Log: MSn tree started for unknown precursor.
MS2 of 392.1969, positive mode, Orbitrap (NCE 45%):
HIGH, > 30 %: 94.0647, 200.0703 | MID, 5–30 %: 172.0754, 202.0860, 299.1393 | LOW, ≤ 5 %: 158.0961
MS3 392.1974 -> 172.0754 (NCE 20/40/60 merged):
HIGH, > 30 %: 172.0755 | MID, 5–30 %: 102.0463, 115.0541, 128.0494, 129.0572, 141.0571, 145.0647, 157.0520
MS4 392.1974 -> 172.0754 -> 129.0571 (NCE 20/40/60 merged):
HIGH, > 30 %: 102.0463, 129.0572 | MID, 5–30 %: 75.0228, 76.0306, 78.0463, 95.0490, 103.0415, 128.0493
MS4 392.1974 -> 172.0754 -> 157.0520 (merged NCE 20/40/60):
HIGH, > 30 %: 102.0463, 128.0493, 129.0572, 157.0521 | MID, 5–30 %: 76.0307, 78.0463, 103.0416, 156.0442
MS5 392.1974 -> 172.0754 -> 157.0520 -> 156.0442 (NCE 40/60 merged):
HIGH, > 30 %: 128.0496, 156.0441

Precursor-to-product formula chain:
C23H26N3O3+ -(C12H16N2O2)-> C11H10NO+ -(C2H3O)-> C9H7N+
C23H26N3O3+ -(C12H16N2O2)-> C11H10NO+ -(CH3)-> C10H7NO+ -(H)-> C10H6NO+
adduct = [M+H]+
formula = C23H25N3O3
smiles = COc1ccc2cc(C(=O)N3CCC(O)(Cc4ccncc4)CC3)c(C)nc2c1
